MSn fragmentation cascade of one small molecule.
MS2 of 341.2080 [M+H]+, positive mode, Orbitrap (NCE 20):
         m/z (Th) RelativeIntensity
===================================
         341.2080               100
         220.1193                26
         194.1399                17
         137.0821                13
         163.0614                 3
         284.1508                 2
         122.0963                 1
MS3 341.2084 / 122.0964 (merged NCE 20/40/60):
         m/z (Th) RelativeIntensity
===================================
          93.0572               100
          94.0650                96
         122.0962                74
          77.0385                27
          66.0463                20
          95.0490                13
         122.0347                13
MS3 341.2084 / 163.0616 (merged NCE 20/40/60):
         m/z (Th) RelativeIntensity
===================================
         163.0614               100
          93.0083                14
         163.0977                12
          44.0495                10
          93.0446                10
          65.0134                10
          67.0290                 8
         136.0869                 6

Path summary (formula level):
C18H25N6O+, minus C10H13N5O gives C8H12N+
C18H25N6O+, minus C11H18N2 gives C7H7N4O+
{"formula": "C18H24N6O", "smiles": "N(C(=O)Nc1ccccc1CC)c1cc(N2CCN(C)CC2)ncn1"}
